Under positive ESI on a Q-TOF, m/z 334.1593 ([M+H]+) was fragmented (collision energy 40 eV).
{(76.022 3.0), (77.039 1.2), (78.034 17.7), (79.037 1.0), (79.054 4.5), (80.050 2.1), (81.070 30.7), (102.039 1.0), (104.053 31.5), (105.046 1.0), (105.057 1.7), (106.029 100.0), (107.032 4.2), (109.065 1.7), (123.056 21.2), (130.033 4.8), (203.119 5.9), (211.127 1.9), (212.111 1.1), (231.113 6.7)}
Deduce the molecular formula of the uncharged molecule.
C17H23N3O2S
For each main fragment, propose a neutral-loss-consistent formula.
123.056 C6H7N2O+, 106.029 C6H4NO+, 104.053 C4H10NS+, 81.070 C6H9+, 78.034 C5H4N+
Structure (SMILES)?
O=C(NC1CCC(C(=O)N2CCSCC2)CC1)c1ccncc1
